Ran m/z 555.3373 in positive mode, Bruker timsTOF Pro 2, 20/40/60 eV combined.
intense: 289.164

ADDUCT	[2M+Na]+
NEUTRAL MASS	266.1743
FORMULA	C13H22N4O2
